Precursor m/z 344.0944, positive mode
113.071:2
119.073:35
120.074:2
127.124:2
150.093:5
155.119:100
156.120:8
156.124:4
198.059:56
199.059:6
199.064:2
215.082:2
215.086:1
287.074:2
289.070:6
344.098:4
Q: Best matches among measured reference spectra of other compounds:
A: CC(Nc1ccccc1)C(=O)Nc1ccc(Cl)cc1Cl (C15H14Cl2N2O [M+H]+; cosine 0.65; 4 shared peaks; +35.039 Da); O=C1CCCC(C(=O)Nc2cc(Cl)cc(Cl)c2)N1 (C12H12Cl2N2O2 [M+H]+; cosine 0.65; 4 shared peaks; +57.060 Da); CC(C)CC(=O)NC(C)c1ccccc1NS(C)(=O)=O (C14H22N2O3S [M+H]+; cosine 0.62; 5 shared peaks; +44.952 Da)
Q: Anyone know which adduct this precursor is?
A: [M+H]+
Q: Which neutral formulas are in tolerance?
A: C21H14ClN3 (-1.5 ppm), C16H11F2N5O2 (-2.8 ppm), C17H15FN3O2P (-4.3 ppm), C15H19Cl2N3O2 (+4.9 ppm), C7H18Cl2F3N7O (-9.0 ppm); 84 CHNOPSFCl formulas within 10 ppm
Q: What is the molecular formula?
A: C15H19Cl2N3O2
Q: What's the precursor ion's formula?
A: C15H20Cl2N3O2+
Q: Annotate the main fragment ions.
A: 155.119 C8H15N2O+, 150.093 C9H12NO+, 119.073 C8H9N+
Q: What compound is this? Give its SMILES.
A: CCCN(CC(=O)Nc1cc(Cl)ccc1Cl)C1CCNC1=O
Q: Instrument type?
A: Bruker timsTOF Pro 2
Q: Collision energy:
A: 20 eV
Q: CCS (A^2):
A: 255.4
